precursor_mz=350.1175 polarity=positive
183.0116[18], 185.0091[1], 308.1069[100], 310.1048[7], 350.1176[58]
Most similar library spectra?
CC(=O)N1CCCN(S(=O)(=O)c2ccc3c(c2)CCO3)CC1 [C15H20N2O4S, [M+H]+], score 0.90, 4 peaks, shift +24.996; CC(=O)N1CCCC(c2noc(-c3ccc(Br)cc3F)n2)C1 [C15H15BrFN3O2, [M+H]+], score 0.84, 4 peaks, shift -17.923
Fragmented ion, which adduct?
[M+H]+
Which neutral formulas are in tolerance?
C16H19N3O4S (+1.7 ppm), C14H24NO5PS (-3.0 ppm), C13H18ClF2N5O2 (-4.3 ppm), C10H19ClF3N5O3 (-7.5 ppm); 85 CHNOPSFCl formulas within 10 ppm
Top-ranked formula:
C16H19N3O4S
Precursor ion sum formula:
C16H20N3O4S+
Proposed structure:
Cc1nc(C2CCCN(C(=O)c3cccc(S(C)(=O)=O)c3)C2)no1
Which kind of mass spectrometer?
Bruker timsTOF Pro 2
Which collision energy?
20 eV
Collision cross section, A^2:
182.4
